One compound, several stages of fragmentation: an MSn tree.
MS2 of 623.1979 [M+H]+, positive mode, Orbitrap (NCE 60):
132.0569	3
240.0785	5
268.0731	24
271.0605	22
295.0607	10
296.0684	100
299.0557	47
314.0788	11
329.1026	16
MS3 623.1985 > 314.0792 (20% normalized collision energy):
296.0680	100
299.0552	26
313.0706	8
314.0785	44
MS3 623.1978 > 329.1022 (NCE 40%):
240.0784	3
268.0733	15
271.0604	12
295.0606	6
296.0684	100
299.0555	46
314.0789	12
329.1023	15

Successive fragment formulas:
C29H35O15+ -(C12H21O9)-> C17H14O6+
C29H35O15+ -(C11H18O9)-> C18H17O6+
Question: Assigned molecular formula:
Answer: C29H34O15
Question: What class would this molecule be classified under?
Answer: Isoflavonoid O-glycosides
Question: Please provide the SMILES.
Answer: COc1ccc(-c2coc3c(OC)c(OC)cc(OC4OC(CO)C(O)C(O)C4OC4OCC(O)C(O)C4O)c3c2=O)cc1
